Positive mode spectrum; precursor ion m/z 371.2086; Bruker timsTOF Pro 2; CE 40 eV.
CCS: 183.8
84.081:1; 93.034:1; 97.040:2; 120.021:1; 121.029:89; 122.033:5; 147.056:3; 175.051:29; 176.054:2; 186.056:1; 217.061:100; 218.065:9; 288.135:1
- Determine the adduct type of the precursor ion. [M+H]+
- Formula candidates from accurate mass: C20H26N4O3 (+2.2 ppm), C10H27FN10O2S (-2.7 ppm), C17H36ClO4P (-7.2 ppm), C18H36Cl2O3 (-7.6 ppm); 56 CHNOPSFCl formulas within 10 ppm
- Give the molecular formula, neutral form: C20H26N4O3
- Interpreted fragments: 217.061 C11H9N2O3+, 175.051 C9H7N2O2+, 121.029 C7H5O2+
- Compound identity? N-(cyclopropylmethyl)-1-{2-[(5-methyl-1,2,4-oxadiazol-3-yl)methoxy]benzoyl}piperidin-4-amine
- Identify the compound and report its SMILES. Cc1nc(COc2ccccc2C(=O)N2CCC(NCC3CC3)CC2)no1
